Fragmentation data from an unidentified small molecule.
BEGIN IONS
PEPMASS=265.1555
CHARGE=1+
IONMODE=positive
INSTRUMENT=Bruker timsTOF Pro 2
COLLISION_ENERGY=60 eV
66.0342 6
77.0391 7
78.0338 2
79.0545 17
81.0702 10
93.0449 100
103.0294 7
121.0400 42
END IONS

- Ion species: [M+H]+
- Neutral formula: C14H20N2O3
- Assigned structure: CCOC(=O)c1cccnc1NC1CCC(O)CC1
- Structure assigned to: ethyl 2-{[(1r,4r)-4-hydroxycyclohexyl]amino}pyridine-3-carboxylate
